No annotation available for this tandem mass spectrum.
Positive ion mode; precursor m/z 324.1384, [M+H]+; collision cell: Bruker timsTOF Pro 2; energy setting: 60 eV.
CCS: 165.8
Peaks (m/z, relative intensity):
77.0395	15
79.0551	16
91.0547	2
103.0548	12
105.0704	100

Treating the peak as [M+H]+ leaves a neutral of 324.1384 - 1.0073 = 323.1311 Da.
Formula: C15H21N3O3S, +2.4 ppm, RDBE 7 (one of 42 candidates at 10 ppm).
Assigned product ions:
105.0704 C8H9+, loss of C7H13N3O3S
103.0548 C8H7+, loss of C7H15N3O3S
79.0551 C6H7+, loss of C9H15N3O3S
77.0395 C6H5+, loss of C9H17N3O3S; phenyl
Fragments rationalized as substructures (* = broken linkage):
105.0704 *Cc1ccc(C)cc1
103.0548 *Cc1ccc(C)cc1
79.0551 *c1ccc(*)cc1
77.0395 *c1ccc(*)cc1
Everything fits Cc1ccc(CC(C)N(C)S(=O)(=O)c2c(N)noc2C)cc1, a C15H21N3O3S molecule.
